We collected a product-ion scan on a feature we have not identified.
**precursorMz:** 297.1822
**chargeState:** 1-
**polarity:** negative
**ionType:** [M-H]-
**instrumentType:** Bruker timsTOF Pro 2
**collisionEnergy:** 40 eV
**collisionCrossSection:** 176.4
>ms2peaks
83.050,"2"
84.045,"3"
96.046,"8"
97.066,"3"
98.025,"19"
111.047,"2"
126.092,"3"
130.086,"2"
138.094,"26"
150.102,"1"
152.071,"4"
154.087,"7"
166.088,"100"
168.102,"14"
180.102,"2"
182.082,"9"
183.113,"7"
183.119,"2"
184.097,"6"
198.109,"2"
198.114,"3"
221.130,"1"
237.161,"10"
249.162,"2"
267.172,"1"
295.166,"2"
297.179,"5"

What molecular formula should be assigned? C15H26N2O4. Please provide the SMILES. CC(C)CN1CC(C(=O)NC2(CO)CCCOC2)CC1=O.
